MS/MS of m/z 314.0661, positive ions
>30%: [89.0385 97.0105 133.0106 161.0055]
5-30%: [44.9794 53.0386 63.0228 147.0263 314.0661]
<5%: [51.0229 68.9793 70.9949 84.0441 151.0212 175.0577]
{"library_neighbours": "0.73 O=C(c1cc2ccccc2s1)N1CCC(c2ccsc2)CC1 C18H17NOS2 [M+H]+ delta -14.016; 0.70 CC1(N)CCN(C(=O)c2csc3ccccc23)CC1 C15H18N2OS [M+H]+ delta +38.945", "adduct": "[M+H]+", "neutral_mass": "313.0595", "candidate_formulas": "C17H15NOS2 (-2.2 ppm), C13H12FNO7 (-3.1 ppm), C9H14ClF2N5OS (+4.0 ppm), C11H20ClNO3S2 (+4.8 ppm); 32 CHNOPSFCl formulas within 5 ppm", "formula": "C17H15NOS2", "rdbe": "11", "smiles": "c1(C(=O)N(Cc2ccsc2)C2CC2)cc2ccccc2s1", "instrument": "Orbitrap ID-X, MSn scans merged into one pseudo-MS2", "collision_energy": "stepped or merged NCE 15/20/40/60"}
